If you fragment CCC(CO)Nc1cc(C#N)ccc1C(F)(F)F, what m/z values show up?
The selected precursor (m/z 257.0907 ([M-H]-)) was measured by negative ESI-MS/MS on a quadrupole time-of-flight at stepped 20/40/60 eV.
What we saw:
mass=68.9962;height=3
mass=126.0237;height=2
mass=141.0461;height=2
mass=145.0210;height=2
mass=150.0179;height=9
mass=159.0345;height=2
mass=167.0628;height=19
mass=170.0234;height=31
mass=172.0439;height=86
mass=182.0486;height=9
mass=185.0327;height=43
mass=187.0673;height=100
mass=197.0719;height=23
mass=207.0721;height=13
mass=257.0904;height=83
